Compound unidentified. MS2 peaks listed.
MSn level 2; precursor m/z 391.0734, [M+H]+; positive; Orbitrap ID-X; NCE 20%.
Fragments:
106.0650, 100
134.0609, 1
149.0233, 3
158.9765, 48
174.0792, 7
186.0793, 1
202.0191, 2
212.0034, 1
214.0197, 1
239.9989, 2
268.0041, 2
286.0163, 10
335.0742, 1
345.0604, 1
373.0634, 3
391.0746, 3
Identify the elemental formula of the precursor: C18H17Cl2N4O2+. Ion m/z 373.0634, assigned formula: C18H15Cl2N4O+. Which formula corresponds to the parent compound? C18H16Cl2N4O2. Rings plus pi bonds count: 12. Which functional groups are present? amide; alcohol; benzene ring; aryl chloride. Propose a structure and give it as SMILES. Cc1c(C(=O)Nc2ccc(CO)cc2)nnn1Cc1ccc(Cl)c(Cl)c1. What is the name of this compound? SCD inhibitor 1.
